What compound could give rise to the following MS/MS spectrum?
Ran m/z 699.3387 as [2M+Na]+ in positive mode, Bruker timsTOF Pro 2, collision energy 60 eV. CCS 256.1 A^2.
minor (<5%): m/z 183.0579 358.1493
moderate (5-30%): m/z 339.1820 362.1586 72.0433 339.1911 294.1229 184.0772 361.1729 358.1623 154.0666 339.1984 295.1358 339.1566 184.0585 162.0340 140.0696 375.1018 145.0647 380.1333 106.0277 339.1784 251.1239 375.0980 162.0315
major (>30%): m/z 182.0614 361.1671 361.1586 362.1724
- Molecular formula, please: C19H22N4O2
- Please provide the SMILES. CN(C)C(=O)N1CCN(C(=O)c2cncc(-c3ccccc3)c2)CC1
- Which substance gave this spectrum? N,N-dimethyl-4-(5-phenylpyridine-3-carbonyl)piperazine-1-carboxamide
